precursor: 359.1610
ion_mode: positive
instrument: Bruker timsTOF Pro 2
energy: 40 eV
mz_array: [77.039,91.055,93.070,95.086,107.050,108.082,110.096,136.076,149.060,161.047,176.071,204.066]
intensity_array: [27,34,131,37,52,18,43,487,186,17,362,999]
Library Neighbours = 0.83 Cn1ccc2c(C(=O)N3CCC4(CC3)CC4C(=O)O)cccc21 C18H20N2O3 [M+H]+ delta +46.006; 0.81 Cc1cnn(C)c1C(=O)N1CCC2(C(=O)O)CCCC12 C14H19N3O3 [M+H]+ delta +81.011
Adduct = [M+H]+
Formula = C19H22N2O5
Smiles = COc1cc2cc(C(=O)N3CCC4(C(=O)O)CCCC34)[nH]c2cc1OC
Name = rac-(3aR,6aS)-1-(5,6-dimethoxy-1H-indole-2-carbonyl)-octahydrocyclopenta[b]pyrrole-3a-carboxylic acid
